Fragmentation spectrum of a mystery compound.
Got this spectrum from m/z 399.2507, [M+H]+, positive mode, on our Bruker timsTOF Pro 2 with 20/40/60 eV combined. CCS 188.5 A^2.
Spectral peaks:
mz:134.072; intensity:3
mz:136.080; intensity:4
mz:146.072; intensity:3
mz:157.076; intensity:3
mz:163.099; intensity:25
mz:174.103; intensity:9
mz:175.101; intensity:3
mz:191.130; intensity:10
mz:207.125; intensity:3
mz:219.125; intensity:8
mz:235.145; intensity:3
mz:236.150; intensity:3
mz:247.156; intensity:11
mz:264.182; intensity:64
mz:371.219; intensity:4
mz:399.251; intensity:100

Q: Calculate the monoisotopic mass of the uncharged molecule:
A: 398.2430
Q: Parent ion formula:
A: C21H31N6O2+
Q: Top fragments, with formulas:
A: 264.182 C13H22N5O+; 247.156 C13H19N4O+; 191.130 C10H15N4+; 174.103 C10H12N3+; 163.099 C8H11N4+
Q: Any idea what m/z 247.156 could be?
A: C13H19N4O+
Q: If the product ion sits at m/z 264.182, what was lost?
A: C8H9NO
Q: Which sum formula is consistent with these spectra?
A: C21H30N6O2
Q: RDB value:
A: 10
Q: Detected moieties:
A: amide; secondary amine; aniline nitrogen; pyrrolidine; pyrimidine
Q: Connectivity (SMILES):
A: Cc1nc(C(=O)N(C)C)nc(N2CCC(NCc3conc3C3CCC3)C2)c1C
